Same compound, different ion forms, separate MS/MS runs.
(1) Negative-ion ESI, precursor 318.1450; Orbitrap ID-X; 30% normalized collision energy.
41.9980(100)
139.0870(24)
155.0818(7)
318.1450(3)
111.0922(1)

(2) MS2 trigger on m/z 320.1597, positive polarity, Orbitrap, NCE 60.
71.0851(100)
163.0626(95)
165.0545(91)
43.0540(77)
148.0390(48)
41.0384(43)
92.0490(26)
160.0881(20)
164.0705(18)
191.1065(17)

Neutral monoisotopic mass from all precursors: 319.1523 from 318.1450 as [M-H]-; 319.1524 from 320.1597 as [M+H]+.
{"formula": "C16H21N3O4", "fragments": "from the [M-H]- precursor, 41.9980 CNO-", "smiles": "CCC(CC)C(=O)Nc1nonc1-c1ccc(OC)c(OC)c1", "name": "N-[4-(3,4-dimethoxyphenyl)-1,2,5-oxadiazol-3-yl]-2-ethylbutanamide"}
